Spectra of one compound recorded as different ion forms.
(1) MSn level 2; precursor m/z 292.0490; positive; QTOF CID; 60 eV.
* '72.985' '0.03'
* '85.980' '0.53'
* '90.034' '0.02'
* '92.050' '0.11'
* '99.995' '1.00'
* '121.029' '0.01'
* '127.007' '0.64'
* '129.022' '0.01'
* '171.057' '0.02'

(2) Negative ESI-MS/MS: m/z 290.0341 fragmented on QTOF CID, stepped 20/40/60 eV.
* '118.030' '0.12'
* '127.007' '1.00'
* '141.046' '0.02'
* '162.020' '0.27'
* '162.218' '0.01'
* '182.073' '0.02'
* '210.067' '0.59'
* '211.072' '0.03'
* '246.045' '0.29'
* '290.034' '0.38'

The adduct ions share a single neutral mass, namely 291.0417 from 292.0490 as [M+H]+, 291.0414 from 290.0341 as [M-H]-.
formula: C13H10ClN3O3
fragments: from the [M+H]+ precursor, 127.007 C5H4ClN2+; 92.050 C6H6N+
smiles: Cc1ncc(Cl)c(C(=O)Nc2cccc(C(=O)O)c2)n1
